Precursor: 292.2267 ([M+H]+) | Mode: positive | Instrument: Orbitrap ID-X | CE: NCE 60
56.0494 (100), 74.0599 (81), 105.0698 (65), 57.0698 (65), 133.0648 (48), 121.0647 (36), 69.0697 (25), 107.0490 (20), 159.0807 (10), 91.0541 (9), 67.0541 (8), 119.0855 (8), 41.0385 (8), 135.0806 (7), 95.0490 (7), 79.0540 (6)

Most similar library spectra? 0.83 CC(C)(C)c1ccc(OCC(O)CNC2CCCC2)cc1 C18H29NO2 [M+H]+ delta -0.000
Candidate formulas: C18H29NO2 (-1.4 ppm), C13H30ClN5 (+1.5 ppm), C11H29N7S (-3.7 ppm), C11H26FN7O (+3.9 ppm)
Formula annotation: C18H29NO2
What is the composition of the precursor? C18H30NO2+
Major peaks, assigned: 133.0648 C9H9O+; 121.0647 C8H9O+; 107.0490 C7H7O+; 105.0698 C8H9+; 74.0599 C3H8NO+; 69.0697 C5H9+; 57.0698 C4H9+; 56.0494 C3H6N+
Signature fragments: 91.0541 = benzyl/tropylium; 57.0698 = butyl cation
Which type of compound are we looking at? Benzenoids / Phenol ethers
Name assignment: penbutolol
Inferred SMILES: CC(C)(C)NCC(O)COc1ccccc1C1CCCC1
